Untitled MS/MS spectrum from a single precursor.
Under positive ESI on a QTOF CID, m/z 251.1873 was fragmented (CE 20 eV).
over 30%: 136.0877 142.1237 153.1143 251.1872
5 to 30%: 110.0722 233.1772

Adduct [M+H]+ -> M = 251.1873 - 1.0073 = 250.1800 Da
Candidate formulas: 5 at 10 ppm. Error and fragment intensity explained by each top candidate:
C10H23FN4O2 -1.9 ppm, 100%
C13H22N4O +2.6 ppm, 100%
C11H27N2O2P -4.0 ppm, 100%
C12H27ClN2O -4.7 ppm, 28%
Candidate C13H22N4O preferred (+2.6 ppm, RDBE 5); candidates such as C10H23FN4O2 achieve the same coverage only with more heteroatom kinds.
Product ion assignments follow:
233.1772 C13H21N4+, loss of water (H2O)
153.1143 C7H13N4+, loss of C6H10O
142.1237 C8H16NO+, loss of C5H7N3
136.0877 C7H10N3+, loss of C6H13NO
110.0722 C5H8N3+, loss of C8H15NO
This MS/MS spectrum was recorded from CCC(CC)C(=O)NCCNc1ccc(C)nn1, which has the formula C13H22N4O.
